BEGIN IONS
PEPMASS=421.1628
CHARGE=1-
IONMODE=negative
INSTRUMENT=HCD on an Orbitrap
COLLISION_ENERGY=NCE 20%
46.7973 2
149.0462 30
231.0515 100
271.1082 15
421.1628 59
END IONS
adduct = [M-H]-
formula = C21H22N6O4
precursor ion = C21H21N6O4-
fragments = 271.1082 C15H15N2O3-, 231.0515 C10H7N4O3-, 149.0462 C6H5N4O-
smiles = Cc1ccc(N2CCN(C(=O)CCC(=O)Nc3ccc4[nH]c(=O)[nH]c4n3)CC2=O)cc1
